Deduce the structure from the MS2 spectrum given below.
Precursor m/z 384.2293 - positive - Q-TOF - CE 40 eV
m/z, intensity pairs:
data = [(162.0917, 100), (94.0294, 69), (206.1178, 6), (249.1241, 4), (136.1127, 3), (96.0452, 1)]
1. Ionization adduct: [M+H]+
2. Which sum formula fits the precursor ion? C22H30N3O3+
3. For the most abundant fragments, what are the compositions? 249.1241 C13H17N2O3+; 206.1178 C12H16NO2+; 162.0917 C10H12NO+; 136.1127 C9H14N+; 94.0294 C5H4NO+
4. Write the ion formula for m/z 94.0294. C5H4NO+
5. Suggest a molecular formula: C22H29N3O3
6. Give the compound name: 1-cyclopentyl-N-[1-(3,5-dimethoxyphenyl)pyrrolidin-3-yl]-1H-pyrrole-2-carboxamide
7. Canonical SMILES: COc1cc(OC)cc(N2CCC(NC(=O)c3cccn3C3CCCC3)C2)c1
